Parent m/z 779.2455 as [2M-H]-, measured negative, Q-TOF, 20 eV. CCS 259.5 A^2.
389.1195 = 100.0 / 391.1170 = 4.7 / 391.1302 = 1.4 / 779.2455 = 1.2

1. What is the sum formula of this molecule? C19H22N2O5S
